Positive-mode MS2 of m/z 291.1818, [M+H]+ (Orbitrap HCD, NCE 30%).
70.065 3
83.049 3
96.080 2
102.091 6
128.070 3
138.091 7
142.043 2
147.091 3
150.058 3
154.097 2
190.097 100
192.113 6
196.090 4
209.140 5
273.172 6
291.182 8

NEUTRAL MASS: 290.1743
FORMULA: C15H22N4O2
FRAGMENTS: 192.113 C10H14N3O+, 190.097 C10H12N3O+, 138.091 C8H12NO+
GROUPS: methoxy; urea; pyridine; pyrrolidine
SMILES: COC1CCN(C(=O)NC2CCN(c3ccccn3)C2)C1
